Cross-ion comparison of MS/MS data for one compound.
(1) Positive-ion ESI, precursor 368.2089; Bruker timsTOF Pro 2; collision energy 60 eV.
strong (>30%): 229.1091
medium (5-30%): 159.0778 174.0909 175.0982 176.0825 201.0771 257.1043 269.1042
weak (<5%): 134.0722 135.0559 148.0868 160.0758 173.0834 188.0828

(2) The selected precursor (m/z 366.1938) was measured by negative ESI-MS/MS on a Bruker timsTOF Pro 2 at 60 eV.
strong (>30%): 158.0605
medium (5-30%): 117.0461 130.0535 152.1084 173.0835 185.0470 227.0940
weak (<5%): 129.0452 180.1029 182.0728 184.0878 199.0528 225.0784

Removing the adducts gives 367.2016 from 368.2089 as [M+H]+, 367.2011 from 366.1938 as [M-H]-.
Q: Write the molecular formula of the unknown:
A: C20H25N5O2
Q: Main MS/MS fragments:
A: from the [M+H]+ precursor, 269.1042 C14H13N4O2+; 257.1043 C13H13N4O2+; 229.1091 C12H13N4O+; 201.0771 C10H9N4O+; 175.0982 C9H11N4+
Q: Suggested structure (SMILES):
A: Cn1cnnc1-c1ccc(NC(=O)C2CC(=O)N(C3CCCCC3)C2)cc1
